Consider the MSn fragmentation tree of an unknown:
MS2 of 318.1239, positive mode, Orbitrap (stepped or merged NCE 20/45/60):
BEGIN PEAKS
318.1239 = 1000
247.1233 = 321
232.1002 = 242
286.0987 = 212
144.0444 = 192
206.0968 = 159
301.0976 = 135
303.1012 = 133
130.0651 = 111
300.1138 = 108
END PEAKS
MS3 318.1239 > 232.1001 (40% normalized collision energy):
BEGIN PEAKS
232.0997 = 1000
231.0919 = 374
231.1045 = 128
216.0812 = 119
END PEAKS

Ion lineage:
C19H16N3O2+ -(C3H4NO2)-> C16H12N2+
- Ion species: [M+H]+
- Elemental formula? C19H15N3O2
- Suggested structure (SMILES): Cn1cc(C2=C(c3cccc(N)c3)C(=O)NC2=O)c2ccccc21
- Structure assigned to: CP21R7
